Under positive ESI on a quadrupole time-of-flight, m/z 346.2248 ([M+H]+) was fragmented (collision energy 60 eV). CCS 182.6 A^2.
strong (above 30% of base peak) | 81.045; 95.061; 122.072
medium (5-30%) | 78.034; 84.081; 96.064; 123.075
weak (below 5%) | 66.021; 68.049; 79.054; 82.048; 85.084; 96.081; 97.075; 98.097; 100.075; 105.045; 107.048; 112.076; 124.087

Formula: C18H27N5O2
Smiles: CNc1nc(C)cc(C(=O)N2CCC(CN3CCCCC3=O)CC2)n1
